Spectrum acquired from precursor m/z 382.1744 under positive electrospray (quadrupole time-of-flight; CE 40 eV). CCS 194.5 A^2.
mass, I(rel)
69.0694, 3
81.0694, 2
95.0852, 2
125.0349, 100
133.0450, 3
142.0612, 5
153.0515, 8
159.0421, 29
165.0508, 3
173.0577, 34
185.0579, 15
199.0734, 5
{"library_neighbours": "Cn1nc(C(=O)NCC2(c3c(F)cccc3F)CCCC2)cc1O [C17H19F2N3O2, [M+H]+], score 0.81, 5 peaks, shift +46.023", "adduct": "[M+H]+", "neutral_mass": "381.1664", "candidate_formulas": "C19H22F3N3O2 (+1.9 ppm), C9H20F5N9O2 (+2.9 ppm), C13H24F5N3O4 (-4.1 ppm), C12H25FN7O4P (-4.8 ppm), C13H27ClF3N3O4 (+7.6 ppm); 82 CHNOPSFCl formulas within 10 ppm", "formula": "C19H22F3N3O2", "fragments": "199.0734 C11H10F3+, 185.0579 C10H8F3+, 173.0577 C9H8F3+, 159.0421 C8H6F3+, 153.0515 C9H7F2+, 142.0612 C5H8N3O2+, 125.0349 C5H5N2O2+", "smiles": "Cn1nc(C(=O)NC(c2cccc(C(F)(F)F)c2)C2CCCCC2)cc1O"}
